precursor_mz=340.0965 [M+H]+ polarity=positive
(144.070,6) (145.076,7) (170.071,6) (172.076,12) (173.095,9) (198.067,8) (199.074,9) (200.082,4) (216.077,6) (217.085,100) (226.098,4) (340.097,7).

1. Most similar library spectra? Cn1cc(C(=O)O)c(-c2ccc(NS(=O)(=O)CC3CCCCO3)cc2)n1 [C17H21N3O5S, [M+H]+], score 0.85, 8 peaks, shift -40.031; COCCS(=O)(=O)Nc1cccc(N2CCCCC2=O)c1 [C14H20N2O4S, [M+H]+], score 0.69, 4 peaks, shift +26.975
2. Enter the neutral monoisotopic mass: 339.0889
3. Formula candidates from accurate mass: C14H17N3O5S (+1.0 ppm), C9H15ClF5N5O (+2.0 ppm), C11H18FN3O6S (-2.4 ppm), C10H18F5N3S2 (+8.8 ppm); 85 CHNOPSFCl formulas within 10 ppm
4. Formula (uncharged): C14H17N3O5S
5. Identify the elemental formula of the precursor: C14H18N3O5S+
6. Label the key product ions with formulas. 216.077 C11H10N3O2+, 198.067 C11H8N3O+, 170.071 C10H8N3+, 145.076 C9H9N2+, 144.070 C9H8N2+
7. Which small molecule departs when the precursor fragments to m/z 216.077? C3H8O3S
8. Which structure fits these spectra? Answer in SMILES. COCCS(=O)(=O)Nc1ccc(-c2nn(C)cc2C(=O)O)cc1
9. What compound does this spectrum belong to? 3-[4-(2-methoxyethanesulfonamido)phenyl]-1-methyl-1H-pyrazole-4-carboxylic acid
10. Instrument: Bruker timsTOF Pro 2
11. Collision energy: 20/40/60 eV combined
12. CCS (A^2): 185.2
